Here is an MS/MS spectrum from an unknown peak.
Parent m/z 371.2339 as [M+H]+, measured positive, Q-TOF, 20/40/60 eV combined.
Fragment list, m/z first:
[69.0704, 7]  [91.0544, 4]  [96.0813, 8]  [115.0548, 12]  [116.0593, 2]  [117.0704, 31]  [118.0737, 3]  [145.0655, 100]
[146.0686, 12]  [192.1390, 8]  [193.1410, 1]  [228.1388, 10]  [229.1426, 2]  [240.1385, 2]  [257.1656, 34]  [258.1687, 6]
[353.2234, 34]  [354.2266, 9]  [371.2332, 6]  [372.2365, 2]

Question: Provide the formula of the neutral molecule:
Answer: C22H30N2O3
Question: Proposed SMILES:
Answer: C=CC(C)(C)C(=O)N1CCC(O)(CNC(=O)c2cccc3c2CCC3)CC1
